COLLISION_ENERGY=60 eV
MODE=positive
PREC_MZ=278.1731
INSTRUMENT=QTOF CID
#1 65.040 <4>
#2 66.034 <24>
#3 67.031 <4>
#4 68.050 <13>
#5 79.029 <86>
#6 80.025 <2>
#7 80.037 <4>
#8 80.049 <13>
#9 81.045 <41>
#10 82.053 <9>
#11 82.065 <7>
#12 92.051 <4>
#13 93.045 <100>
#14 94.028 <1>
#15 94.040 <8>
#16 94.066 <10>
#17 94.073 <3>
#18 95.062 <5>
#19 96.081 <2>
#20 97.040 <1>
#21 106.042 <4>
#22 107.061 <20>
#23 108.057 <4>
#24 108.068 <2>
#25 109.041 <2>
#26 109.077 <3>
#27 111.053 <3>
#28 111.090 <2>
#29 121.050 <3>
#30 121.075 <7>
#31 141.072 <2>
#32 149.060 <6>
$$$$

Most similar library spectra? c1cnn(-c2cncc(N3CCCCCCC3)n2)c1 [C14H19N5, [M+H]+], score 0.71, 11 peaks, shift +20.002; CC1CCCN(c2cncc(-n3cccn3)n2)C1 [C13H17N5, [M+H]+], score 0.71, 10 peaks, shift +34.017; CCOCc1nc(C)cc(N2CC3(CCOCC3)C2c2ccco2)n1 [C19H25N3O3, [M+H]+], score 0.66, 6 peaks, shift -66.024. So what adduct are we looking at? [M+H]+. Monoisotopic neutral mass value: 277.1651. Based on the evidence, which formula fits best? C12H19N7O. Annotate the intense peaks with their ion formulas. 81.045 C4H5N2+, 79.029 C4H3N2+, 66.034 C4H4N+. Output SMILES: CCN(CC(=O)NC(C)(C)C)c1ccc2nnnn2n1.
